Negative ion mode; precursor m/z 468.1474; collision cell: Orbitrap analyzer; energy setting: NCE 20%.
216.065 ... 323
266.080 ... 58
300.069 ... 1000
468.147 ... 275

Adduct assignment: [M-H]-
Candidate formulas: C20H34Cl2FN3S2 (-1.8 ppm), C25H27NO6S (-2.6 ppm), C16H30Cl2N7O3P (+4.7 ppm); 138 CHNOPSFCl formulas within 5 ppm
What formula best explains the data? C25H27NO6S
What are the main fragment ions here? 300.069 C16H14NO3S-
Assigned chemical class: Phenylquinolines
Which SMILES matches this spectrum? COC(=O)C1=C(C)NC2=C(C(=O)CC(c3cccs3)C2)C1c1ccc(OC)c(OC)c1OC
